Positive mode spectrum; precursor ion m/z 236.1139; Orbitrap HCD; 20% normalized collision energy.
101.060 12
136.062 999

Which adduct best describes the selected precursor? [M+H]+. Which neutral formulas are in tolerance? C10H21NOS2 (+0.7 ppm), C10H13N5O2 (-1.3 ppm), C5H13F4N5O (+4.3 ppm), C9H17NO6 (+4.4 ppm). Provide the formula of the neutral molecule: C10H13N5O2. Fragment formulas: 136.062 C5H6N5+. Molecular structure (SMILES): Nc1ncnc2c1ncn2C1CCC(CO)O1. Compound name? 2',3'-Dideoxyadenosine.
